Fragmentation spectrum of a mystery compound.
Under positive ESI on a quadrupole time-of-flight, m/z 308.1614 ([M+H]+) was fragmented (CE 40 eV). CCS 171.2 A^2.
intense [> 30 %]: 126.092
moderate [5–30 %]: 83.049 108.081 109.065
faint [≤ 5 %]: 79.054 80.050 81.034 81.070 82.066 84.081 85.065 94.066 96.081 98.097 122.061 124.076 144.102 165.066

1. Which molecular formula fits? C15H21N3O4
2. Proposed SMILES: O=C(O)CC1CCCN(C(=O)NCc2cc(C3CC3)no2)C1
